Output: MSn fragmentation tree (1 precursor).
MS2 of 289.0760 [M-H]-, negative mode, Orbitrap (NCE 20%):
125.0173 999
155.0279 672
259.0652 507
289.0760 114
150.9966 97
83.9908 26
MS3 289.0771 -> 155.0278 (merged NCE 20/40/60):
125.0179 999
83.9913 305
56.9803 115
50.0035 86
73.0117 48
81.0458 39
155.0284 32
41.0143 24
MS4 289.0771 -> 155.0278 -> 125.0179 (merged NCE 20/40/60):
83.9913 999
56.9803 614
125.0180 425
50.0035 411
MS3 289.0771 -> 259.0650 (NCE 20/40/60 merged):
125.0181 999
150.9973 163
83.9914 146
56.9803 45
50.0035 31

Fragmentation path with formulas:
C13H13N4O2S- -(C7H6N2O)-> C6H7N2OS- -(CH2O)-> C5H5N2S-
C13H13N4O2S- -(CH2O)-> C12H11N4OS-
- Elemental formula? C13H14N4O2S
- Top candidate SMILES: O=C(NCc1cccnc1)Nc1nc2c(s1)COCC2
